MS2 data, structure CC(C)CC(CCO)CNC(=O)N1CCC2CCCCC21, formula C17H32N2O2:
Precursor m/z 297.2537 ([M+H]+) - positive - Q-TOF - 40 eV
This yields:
67.055: 30 / 79.055: 5 / 81.070: 12 / 95.086: 7 / 107.086: 13 / 109.065: 3 / 109.102: 77 / 123.081: 3 / 124.113: 11 / 126.128: 4 / 128.144: 12 / 134.097: 3 / 152.108: 100
CCS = 178.7
